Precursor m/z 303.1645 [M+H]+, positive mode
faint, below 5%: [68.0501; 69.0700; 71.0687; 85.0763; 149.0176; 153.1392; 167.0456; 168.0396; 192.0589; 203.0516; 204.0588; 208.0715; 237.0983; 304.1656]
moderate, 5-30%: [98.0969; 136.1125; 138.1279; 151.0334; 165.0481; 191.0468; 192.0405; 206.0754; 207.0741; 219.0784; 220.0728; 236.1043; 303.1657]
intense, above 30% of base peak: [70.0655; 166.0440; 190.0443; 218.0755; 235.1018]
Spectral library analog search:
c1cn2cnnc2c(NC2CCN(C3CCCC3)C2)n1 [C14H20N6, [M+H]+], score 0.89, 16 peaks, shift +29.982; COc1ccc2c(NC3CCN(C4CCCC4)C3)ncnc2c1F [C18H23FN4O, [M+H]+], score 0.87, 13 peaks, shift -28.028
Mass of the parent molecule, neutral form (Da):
302.1565
Formulas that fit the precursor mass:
C13H23FN4OS (-1.4 ppm), C16H22N4S (+2.3 ppm), C9H23FN4O6 (-9.7 ppm); 20 CHNOPSFCl formulas within 10 ppm
Predicted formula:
C16H22N4S
What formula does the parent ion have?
C16H23N4S+
What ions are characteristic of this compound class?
70.0655 = pyrrolinium (proline/pyrrolidine immonium)
Annotation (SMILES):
Cc1csc2c(NC3CCN(C4CCCC4)C3)ncnc12
Which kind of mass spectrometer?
Bruker timsTOF Pro 2
Energy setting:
40 eV
Collision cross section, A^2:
171.2
